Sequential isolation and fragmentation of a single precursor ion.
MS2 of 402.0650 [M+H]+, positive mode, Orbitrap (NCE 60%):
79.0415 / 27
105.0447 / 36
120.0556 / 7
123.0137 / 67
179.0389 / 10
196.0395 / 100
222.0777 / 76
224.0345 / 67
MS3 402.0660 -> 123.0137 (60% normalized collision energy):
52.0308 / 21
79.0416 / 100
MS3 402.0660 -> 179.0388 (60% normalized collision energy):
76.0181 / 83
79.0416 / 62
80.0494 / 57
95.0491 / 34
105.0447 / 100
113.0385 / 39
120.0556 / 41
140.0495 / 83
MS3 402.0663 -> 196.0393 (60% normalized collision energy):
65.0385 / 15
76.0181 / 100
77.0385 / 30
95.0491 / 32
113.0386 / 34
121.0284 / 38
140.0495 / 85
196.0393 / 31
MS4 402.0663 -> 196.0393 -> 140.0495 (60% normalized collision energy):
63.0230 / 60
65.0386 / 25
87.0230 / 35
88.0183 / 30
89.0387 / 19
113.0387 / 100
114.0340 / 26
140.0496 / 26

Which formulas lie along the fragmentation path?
C20H12N5O3S+ -(C13H5NO3)-> C7H7N4S+
C20H12N5O3S+ -(C8H6N4OS)-> C12H6NO2+ -(C2O2)-> C10H6N+
FORMULA: C20H11N5O3S
SMILES: N=C1C(=Cc2coc3ccccc3c2=O)C(=O)N=C2SC(c3ccncc3)=NN12
